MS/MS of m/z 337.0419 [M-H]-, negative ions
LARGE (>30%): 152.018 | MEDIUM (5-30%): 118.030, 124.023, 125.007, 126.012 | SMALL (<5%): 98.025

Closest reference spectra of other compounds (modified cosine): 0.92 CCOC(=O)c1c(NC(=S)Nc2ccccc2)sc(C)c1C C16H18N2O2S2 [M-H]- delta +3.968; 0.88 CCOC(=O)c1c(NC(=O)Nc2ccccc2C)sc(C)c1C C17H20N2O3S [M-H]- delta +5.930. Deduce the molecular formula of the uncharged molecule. C15H15ClN2O3S. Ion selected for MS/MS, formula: C15H14ClN2O3S-. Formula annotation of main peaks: 152.018 C7H6NOS-; 126.012 C6H5ClN-; 125.007 C6H5OS-; 124.023 C6H6NS-; 118.030 C7H4NO-. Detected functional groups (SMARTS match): ester, methoxy, urea, benzene ring, thiophene, aryl chloride. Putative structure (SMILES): c1cc(Cl)cc(NC(=O)Nc2sc(C)c(C)c2C(=O)OC)c1. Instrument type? Orbitrap ID-X. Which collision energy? NCE 60%.
